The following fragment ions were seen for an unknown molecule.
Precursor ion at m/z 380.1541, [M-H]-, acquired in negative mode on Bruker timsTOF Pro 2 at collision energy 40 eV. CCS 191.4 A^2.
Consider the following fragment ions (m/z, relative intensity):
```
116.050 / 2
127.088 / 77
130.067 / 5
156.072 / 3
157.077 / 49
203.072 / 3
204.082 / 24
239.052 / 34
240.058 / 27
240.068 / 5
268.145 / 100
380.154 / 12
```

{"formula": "C22H24ClN3O", "rdbe": "12", "smiles": "CN1CCCC1C(=O)NCC(c1ccccc1Cl)c1c[nH]c2ccccc12"}
